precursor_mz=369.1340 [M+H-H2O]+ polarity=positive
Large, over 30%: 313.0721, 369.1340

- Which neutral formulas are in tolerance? C13H20FN8O3P (-1.8 ppm), C21H22O7 (+1.9 ppm), C15H23N4O6P (+4.6 ppm); 63 CHNOPSFCl formulas within 5 ppm
- Based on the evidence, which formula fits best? C21H22O7
- Fragmentation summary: 313.0721 C17H13O6+
- Chemotaxonomic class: Phenylpropanoids and polyketides > Flavonoids > Flavones
- Identify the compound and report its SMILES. COc1ccc(-c2oc3c(CCC(C)(C)O)c(O)cc(O)c3c(=O)c2O)cc1
- Chemical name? Wushanicaritin
- Which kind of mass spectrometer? Orbitrap ID-X
- Which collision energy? merged NCE 20/45/60
